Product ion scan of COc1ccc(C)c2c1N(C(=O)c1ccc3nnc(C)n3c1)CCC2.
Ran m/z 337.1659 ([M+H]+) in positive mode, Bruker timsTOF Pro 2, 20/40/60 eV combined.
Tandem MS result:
high (>30%):
133.064 [C9H9O+] 337.167 [C19H21N4O2+]
mid (5-30%):
132.056 [C7H6N3+] 162.092 [C10H12NO+] 277.145 [C17H17N4+] 294.112 [C16H14N4O2+] 294.148
low (<5%):
161.084 [C8H9N4+] 162.067 [C8H8N3O+] 176.108 [C11H14NO+] 293.140 [C17H17N4O+] 321.135 [C18H17N4O2+]
CCS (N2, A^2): 177.2
